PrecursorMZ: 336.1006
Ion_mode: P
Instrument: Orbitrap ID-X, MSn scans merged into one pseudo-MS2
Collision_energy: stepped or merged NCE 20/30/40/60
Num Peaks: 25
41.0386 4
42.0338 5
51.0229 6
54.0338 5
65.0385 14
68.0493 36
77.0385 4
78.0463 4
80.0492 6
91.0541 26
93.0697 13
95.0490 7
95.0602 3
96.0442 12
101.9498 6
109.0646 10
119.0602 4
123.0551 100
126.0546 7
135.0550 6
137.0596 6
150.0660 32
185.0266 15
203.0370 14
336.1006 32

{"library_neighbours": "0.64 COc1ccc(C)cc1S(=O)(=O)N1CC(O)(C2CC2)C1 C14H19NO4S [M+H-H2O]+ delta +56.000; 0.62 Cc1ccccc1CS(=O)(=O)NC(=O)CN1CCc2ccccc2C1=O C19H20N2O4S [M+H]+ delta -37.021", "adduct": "[M+H]+", "neutral_mass": "335.0940", "formula": "C15H17N3O4S", "fragments": "150.0660 C7H8N3O+; 123.0551 C6H7N2O+; 91.0541 C7H7+", "name": "6-(2-methoxy-5-methylbenzenesulfonyl)-3H,4H,5H,6H,7H,8H-pyrido[4,3-d]pyrimidin-4-one", "smiles": "O=S(=O)(c1cc(C)ccc1OC)N1CCc2nc[nH]c(=O)c2C1"}
